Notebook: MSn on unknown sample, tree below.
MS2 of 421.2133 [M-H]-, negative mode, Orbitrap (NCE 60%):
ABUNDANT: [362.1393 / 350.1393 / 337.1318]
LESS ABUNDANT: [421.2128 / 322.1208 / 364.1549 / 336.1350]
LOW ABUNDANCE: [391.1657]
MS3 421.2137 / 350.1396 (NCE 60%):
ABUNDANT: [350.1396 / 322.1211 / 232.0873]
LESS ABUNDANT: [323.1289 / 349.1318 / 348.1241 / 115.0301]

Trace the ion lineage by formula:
C26H25N6-, minus C4H9N gives C22H16N5-
Formula: C26H26N6
Smiles: n1c(-c2ccc3nc(-c4ccc(C)cc4)[nH]c3c2)[nH]c2cc(N3CCN(C)CC3)ccc12
